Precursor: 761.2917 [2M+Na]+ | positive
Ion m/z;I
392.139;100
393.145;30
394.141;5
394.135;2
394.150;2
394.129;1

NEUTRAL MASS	369.1511
FORMULA	C20H23N3O2S
INSTRUMENT	Bruker timsTOF Pro 2
COLLISION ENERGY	stepped 20/40/60 eV
CCS	286.9
